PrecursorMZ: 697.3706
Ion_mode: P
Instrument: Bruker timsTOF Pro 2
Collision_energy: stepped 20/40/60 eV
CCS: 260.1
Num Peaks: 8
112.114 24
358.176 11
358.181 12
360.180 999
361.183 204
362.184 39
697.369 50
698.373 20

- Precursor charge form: [2M+Na]+
- Formula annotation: C19H23N5O
- State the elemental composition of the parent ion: C38H46N10NaO2+
- Name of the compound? 1,2-dimethyl-5-[3-(5-methyl-1H-pyrazol-3-yl)piperidine-1-carbonyl]-1H-1,3-benzodiazole
- Inferred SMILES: Cc1cc(C2CCCN(C(=O)c3ccc4c(c3)nc(C)n4C)C2)n[nH]1
